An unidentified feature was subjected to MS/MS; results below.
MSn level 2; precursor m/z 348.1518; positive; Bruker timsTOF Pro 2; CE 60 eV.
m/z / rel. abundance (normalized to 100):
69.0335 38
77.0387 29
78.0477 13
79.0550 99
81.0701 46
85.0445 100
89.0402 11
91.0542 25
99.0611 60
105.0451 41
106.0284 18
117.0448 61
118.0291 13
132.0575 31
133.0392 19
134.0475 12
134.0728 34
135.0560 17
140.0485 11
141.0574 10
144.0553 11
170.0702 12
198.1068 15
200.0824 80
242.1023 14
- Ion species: [M+H]+
- Calculate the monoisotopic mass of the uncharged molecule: 347.1445
- Which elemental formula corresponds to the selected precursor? C18H20F2N3O2+
- Top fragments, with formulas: 117.0448 C7H5N2+, 85.0445 C5H6F+, 81.0701 C6H9+, 77.0387 C6H5+, 69.0335 C4H5O+
- Formula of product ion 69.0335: C4H5O+
- Which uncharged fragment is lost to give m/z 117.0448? C11H15F2NO2
- Is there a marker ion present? 77.0387 = phenyl
- Which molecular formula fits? C18H19F2N3O2
- Hydrogen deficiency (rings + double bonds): 10
- Anyone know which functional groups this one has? amide, benzene ring
- Top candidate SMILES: O=C(CC1CCCC1(F)F)Nc1cccc(-c2noc(C3CC3)n2)c1
- Which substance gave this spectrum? N-[3-(5-cyclopropyl-1,2,4-oxadiazol-3-yl)phenyl]-2-(2,2-difluorocyclopentyl)acetamide
